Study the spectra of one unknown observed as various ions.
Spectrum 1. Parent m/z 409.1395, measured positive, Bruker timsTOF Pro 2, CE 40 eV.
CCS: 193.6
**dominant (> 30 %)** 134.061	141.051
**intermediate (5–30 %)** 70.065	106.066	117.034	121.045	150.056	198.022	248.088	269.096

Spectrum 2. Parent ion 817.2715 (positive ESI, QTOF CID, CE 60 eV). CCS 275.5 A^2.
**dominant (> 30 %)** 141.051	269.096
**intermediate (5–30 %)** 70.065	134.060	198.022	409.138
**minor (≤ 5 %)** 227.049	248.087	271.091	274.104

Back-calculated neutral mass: 408.1322 from 409.1395 as [M+H]+; 408.1321 from 817.2715 as [2M+H]+.
1. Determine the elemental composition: C20H22F2N2O3S
2. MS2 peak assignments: from the [2M+H]+ precursor, 198.022 C8H8NO3S+, 141.051 C8H7F2+, 134.060 C8H8NO+, 70.065 C4H8N+
3. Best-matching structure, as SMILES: Cc1ccc(S(=O)(=O)N2CCCC2)cc1C(=O)NC(C)c1ccc(F)c(F)c1
